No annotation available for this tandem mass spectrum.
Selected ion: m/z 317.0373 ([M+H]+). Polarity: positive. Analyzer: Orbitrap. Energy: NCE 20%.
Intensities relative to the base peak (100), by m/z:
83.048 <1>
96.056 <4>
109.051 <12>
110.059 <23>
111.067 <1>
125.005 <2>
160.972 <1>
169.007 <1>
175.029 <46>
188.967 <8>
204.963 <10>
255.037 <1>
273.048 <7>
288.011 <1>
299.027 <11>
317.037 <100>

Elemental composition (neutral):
C10H12N4O4S2
Output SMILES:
Cc1cc(S(=O)(=O)NCCc2ncn[nH]2)sc1C(=O)O
